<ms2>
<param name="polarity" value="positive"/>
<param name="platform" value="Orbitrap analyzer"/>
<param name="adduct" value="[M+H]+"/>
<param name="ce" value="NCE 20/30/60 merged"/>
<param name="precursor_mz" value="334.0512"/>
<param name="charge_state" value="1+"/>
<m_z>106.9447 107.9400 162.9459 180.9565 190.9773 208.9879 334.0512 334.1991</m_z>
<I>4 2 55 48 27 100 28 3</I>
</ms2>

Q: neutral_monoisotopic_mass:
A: 333.0436
Q: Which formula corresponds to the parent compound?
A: C16H13Cl2N3O
Q: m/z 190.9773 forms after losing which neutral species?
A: C10H9N
Q: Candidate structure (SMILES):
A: CCn1nc(C(=O)Nc2cccc3ccccc23)c(Cl)c1Cl
